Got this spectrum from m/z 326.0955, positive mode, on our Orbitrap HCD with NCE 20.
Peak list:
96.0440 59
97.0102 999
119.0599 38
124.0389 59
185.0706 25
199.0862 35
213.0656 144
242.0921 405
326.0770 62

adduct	[M+H]+
formula	C17H15N3O2S
smiles	O=C1CC(c2nc(-c3ccccc3)no2)CN1Cc1cccs1
